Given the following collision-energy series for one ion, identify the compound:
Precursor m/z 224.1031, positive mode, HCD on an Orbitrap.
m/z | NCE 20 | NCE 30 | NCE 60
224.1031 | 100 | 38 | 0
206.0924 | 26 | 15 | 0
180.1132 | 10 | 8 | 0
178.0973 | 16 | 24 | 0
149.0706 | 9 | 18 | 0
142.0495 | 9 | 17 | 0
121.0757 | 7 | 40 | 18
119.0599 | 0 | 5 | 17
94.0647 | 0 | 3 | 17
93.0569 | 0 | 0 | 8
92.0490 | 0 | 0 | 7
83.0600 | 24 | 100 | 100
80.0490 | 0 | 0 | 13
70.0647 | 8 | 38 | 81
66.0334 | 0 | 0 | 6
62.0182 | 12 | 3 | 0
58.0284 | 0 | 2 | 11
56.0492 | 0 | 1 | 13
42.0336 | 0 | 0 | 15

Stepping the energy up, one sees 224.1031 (C10H14N3O3+) lose its lead to 83.0600 (C4H7N2+).
Question: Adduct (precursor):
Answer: [M+H]+
Question: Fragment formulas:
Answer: 206.0924 C10H12N3O2+, 180.1132 C9H14N3O+, 178.0973 C9H12N3O+, 149.0706 C8H9N2O+, 142.0495 C6H8NO3+, 121.0757 C7H9N2+, 119.0599 C7H7N2+, 83.0600 C4H7N2+
Question: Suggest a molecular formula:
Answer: C10H13N3O3
Question: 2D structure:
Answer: CN1C(=O)CC(C(=O)O)C1c1ccnn1C
Question: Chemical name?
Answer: 1-methyl-2-(1-methyl-1H-pyrazol-5-yl)-5-oxopyrrolidine-3-carboxylic acid
